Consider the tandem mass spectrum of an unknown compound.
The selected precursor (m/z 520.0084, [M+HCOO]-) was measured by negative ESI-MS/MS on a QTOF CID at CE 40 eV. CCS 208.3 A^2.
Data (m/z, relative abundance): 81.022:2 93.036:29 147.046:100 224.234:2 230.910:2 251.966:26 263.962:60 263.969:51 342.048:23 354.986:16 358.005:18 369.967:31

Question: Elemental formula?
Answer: C21H18BrNO5S
Question: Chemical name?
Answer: N-[(3-bromophenyl)methyl]-N-(1,1-dioxo-1lambda6-thiolan-3-yl)-2-oxo-2H-chromene-3-carboxamide
Question: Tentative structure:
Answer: O=C(c1cc2ccccc2oc1=O)N(Cc1cccc(Br)c1)C1CCS(=O)(=O)C1
